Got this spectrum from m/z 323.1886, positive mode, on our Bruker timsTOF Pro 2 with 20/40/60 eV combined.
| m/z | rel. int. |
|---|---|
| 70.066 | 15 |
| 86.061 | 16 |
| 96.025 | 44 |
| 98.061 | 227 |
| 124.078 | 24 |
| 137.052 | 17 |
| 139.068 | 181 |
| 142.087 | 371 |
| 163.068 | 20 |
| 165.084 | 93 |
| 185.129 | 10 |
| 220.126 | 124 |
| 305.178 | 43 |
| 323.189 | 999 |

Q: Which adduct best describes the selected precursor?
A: [M+H]+
Q: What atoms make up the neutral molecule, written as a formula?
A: C16H23FN4O2
Q: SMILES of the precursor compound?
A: n1cc(F)ccc1N1CCN(CC(O)CN2CCCC2=O)CC1
